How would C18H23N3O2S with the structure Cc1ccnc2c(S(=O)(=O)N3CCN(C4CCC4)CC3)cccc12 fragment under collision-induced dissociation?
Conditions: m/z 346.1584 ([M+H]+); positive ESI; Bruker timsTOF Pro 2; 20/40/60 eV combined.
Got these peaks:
70.065	8	C4H8N+
84.068	5	C4H8N2+
85.075	3	C4H9N2+
96.081	3	C6H10N+
97.076	13	C5H9N2+
111.092	3	C6H11N2+
112.100	13	C6H12N2+
115.055	7
139.124	16	C8H15N2+
142.066	15	C10H8N+
190.032	4	C10H8NOS+
206.028	9	C10H8NO2S+
249.070	7	C12H13N2O2S+
292.112	6	C14H18N3O2S+
346.159	100	C18H24N3O2S+
